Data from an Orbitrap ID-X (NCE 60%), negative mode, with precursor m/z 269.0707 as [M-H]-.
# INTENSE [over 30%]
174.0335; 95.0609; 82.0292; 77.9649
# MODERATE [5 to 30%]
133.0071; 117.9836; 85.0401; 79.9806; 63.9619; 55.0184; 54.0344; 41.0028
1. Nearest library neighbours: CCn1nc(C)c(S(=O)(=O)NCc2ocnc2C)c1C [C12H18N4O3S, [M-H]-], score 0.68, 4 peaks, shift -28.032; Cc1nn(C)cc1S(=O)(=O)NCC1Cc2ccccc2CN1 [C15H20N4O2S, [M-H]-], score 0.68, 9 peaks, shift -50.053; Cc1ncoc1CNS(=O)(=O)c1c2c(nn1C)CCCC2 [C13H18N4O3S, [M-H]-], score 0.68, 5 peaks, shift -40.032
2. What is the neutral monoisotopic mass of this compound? 270.0787
3. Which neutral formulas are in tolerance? C8H16F2N4S2 (-1.7 ppm), C10H14N4O3S (-2.5 ppm), C11H15N2O4P (+3.8 ppm), C10H17ClF2N2S (+4.0 ppm), C18H10N2O (-4.9 ppm); 16 CHNOPSFCl formulas within 5 ppm
4. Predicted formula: C10H14N4O3S
5. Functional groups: sulfonamide; pyrazole
6. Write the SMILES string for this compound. Cc1nn(C)cc1S(=O)(=O)NCc1ocnc1C
